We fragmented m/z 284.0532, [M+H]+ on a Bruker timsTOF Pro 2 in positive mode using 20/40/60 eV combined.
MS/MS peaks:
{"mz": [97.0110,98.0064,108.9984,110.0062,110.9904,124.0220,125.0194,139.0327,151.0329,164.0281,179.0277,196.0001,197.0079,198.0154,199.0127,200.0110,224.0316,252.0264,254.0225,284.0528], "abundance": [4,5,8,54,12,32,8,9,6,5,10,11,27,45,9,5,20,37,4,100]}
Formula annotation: C11H13N3O2S2
What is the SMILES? COC(=O)C(C)Sc1nnc(-c2cccs2)n1C
